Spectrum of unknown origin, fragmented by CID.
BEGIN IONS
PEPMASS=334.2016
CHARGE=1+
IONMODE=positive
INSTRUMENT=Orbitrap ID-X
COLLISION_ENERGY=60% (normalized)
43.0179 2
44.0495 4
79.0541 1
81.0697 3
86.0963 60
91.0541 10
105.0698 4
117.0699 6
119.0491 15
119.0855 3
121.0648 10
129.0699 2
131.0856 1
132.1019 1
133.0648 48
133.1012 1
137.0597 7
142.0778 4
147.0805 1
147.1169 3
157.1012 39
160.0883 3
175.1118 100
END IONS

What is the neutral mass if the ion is [M+H]+? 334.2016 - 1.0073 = 333.1943 Da.
How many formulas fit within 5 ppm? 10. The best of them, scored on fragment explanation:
C19H27NO4 +0.9 ppm, 100%
C12H27N7O2S -1.1 ppm, 33%
C9H25F2N7O4 +2.1 ppm, 33%
C20H23N5 -3.1 ppm, 43%
C13H28N5O3P +4.0 ppm, 34%
The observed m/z 175.1118 matches C12H15O+, which is contained in C19H27NO4 and absent from C20H23N5.
Record: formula C19H27NO4; mass accuracy +0.9 ppm; RDBE 7; chosen by fragment support.
What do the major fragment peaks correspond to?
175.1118 C12H15O+, loss of C7H13NO3
157.1012 C12H13+, loss of C7H15NO4
133.0648 C9H9O+, loss of C10H19NO3
119.0491 C8H7O+, loss of C11H21NO3
86.0963 C5H12N+, loss of C14H16O4; leucine/isoleucine immonium
The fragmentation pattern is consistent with c12ccc(CC(=O)NC(CC(C)C)C(=O)O)cc1CCC(C)(C)O2, formula C19H27NO4.
A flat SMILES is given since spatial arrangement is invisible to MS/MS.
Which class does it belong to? Organic acids and derivatives / Carboxylic acids and derivatives
